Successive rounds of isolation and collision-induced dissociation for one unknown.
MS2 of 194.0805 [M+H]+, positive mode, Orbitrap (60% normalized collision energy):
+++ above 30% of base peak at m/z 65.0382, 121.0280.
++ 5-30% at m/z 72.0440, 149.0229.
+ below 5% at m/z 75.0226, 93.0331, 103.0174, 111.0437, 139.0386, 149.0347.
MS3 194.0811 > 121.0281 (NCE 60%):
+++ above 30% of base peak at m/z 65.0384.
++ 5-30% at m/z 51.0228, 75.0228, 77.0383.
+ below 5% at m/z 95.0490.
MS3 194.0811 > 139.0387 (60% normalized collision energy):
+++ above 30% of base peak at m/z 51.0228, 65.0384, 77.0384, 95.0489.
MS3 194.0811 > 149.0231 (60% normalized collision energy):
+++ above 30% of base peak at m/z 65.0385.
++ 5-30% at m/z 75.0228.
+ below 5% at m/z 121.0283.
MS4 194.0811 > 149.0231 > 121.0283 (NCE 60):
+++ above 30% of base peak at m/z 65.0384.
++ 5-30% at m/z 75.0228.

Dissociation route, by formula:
C10H12NO3+ -(C3H7NO)-> C7H5O2+
C10H12NO3+ -(C3H5N)-> C7H7O3+
C10H12NO3+ -(C2H7N)-> C8H5O3+ -(CO)-> C7H5O2+
Question: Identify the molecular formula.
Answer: C10H11NO3
Question: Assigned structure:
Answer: CN(C)C(=O)c1cccc(C(=O)O)c1
